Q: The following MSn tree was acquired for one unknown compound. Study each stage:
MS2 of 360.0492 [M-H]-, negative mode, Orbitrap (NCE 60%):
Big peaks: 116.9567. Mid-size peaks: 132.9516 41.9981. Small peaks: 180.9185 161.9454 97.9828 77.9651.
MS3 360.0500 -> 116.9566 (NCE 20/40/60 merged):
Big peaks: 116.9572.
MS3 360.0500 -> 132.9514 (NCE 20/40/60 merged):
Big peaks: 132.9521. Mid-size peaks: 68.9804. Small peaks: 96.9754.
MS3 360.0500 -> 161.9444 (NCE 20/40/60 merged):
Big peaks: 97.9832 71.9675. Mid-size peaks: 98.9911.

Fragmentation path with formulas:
C15H19ClNO3S2- -(C11H17NO3S)-> C4H2ClS-
Formula: C15H20ClNO3S2
SMILES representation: O=C(NS(=O)(=O)c1sccc1Cl)C1CCC2CCCCC2C1
